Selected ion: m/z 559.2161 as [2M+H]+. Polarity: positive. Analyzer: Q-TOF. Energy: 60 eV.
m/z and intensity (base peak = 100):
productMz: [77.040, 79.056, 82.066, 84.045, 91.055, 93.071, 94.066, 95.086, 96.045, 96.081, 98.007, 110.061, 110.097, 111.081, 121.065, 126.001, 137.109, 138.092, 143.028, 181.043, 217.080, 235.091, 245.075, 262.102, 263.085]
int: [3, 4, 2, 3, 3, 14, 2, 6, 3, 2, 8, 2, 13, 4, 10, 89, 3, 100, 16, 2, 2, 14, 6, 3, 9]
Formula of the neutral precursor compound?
C13H17N3O2S
Write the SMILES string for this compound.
Cc1cc(C(=O)NC2CCC(=O)NC2C2CC2)ns1
